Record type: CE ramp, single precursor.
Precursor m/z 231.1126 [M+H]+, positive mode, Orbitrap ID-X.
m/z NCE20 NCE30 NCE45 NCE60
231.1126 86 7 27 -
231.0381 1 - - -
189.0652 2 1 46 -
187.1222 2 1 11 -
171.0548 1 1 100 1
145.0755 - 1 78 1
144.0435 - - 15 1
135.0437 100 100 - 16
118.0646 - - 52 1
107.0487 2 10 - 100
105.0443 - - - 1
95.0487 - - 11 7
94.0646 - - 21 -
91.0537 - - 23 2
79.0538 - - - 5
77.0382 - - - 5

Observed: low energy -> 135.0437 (C8H7O2+) base peak; high energy -> 107.0487 (C7H7O+) base peak.
Can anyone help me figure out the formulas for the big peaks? 187.1222 C12H15N2+; 171.0548 C10H7N2O+; 135.0437 C8H7O2+; 107.0487 C7H7O+; 95.0487 C6H7O+; 94.0646 C6H8N+; 91.0537 C7H7+. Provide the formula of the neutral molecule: C13H14N2O2. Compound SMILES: c1(Cn2nc(C)cc2C)ccc(C(=O)O)cc1.
